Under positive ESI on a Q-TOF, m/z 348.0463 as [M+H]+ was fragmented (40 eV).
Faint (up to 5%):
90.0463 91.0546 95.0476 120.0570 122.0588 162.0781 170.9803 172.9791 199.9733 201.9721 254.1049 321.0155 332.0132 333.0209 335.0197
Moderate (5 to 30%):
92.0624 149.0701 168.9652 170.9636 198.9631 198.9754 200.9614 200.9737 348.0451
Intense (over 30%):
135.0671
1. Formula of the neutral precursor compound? C14H14BrN5O
2. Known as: N-[(5-bromo-2-methoxyphenyl)methyl]-3-methyl-[1,2,4]triazolo[4,3-b]pyridazin-6-amine
3. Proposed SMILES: COc1ccc(Br)cc1CNc1ccc2nnc(C)n2n1
